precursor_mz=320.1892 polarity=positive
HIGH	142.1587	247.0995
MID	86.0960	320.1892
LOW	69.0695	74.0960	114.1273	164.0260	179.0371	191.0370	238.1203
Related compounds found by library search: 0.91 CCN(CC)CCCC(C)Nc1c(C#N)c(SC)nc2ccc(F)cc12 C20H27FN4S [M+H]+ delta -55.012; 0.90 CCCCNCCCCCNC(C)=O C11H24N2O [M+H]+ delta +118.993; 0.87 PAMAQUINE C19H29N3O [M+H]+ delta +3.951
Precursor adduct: [M+H]+
Formula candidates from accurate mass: C15H29NO4S (+0.6 ppm), C18H26ClN3 (+1.2 ppm), C16H25N5S (-3.6 ppm), C17H31Cl2N (-4.5 ppm); 11 CHNOPSFCl formulas within 5 ppm
What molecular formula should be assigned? C18H26ClN3
Fragmentation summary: 247.0995 C14H16ClN2+, 179.0371 C9H8ClN2+, 164.0260 C9H7ClN+, 142.1587 C9H20N+, 86.0960 C5H12N+
functional_groups: tertiary amine, benzene ring, pyridine, aryl chloride
Annotated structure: CCN(CC)CCCC(C)Nc1ccnc2cc(Cl)ccc12
Compound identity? Chloroquine
Instrument: Orbitrap ID-X
Collision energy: 30% (normalized)
